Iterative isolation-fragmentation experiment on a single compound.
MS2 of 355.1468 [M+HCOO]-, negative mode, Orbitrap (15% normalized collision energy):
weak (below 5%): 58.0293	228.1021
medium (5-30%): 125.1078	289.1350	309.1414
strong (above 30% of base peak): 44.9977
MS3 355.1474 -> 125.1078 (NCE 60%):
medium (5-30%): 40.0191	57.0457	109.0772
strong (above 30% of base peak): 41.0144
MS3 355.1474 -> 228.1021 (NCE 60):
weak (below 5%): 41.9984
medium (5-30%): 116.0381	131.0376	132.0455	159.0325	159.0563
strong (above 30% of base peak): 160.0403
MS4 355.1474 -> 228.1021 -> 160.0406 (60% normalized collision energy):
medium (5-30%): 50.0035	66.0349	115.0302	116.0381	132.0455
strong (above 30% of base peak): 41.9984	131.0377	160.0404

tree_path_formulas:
C17H21F2N2O4- -(C10H8F2O4)-> C7H13N2-
Deduce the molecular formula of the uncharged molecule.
C16H20F2N2O2
Candidate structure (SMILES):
CC(=O)NC(CC(=O)NC1CCCC1)c1c(F)cccc1F
Name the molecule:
N-cyclopentyl-3-(2,6-difluorophenyl)-3-acetamidopropanamide
